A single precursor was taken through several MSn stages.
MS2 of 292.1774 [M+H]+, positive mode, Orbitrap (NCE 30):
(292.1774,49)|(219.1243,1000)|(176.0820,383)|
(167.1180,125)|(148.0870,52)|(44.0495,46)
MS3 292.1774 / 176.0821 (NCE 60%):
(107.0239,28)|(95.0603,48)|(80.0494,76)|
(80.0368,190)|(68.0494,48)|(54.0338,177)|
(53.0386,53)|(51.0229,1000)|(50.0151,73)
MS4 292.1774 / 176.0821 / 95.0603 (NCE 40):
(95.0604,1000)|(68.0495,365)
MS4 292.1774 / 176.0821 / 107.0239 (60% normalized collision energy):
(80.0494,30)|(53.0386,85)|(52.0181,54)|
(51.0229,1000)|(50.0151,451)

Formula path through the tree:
C14H22N5O2+, minus C5H12N2O gives C9H10N3O+, minus C4H3NO gives C5H7N2+
C14H22N5O2+, minus C5H12N2O gives C9H10N3O+, minus C4H7N gives C5H3N2O+
What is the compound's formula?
C14H21N5O2
What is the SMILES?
CN(C)C(=O)CN1CCC(NC(=O)c2ccnnc2)CC1
